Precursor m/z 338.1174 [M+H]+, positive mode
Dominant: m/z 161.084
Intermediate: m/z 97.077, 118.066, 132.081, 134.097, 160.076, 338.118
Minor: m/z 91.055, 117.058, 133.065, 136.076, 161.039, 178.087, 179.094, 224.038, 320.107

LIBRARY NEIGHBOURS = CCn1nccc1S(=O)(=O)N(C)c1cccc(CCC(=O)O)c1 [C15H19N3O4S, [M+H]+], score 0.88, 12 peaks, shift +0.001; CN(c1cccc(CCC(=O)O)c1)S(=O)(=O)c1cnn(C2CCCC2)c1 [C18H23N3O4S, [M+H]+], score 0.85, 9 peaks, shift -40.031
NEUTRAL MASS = 337.1096
CANDIDATE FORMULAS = C10H22F2NO7P (-0.2 ppm), C15H19N3O4S (+1.5 ppm), C13H21FNO6P (+3.2 ppm), C18H18F3NS (-3.2 ppm), C13H22ClFN3O2P (-6.2 ppm); 68 CHNOPSFCl formulas within 10 ppm
FORMULA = C15H19N3O4S
FRAGMENTS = 161.084 C10H11NO+, 160.076 C10H10NO+, 132.081 C9H10N+
DIAGNOSTIC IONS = 91.055 = benzyl/tropylium
SMILES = Cc1cnn(C)c1S(=O)(=O)N(C)c1cccc(CCC(=O)O)c1
INSTRUMENT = Bruker timsTOF Pro 2
COLLISION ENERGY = 20/40/60 eV combined
CCS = 167.0
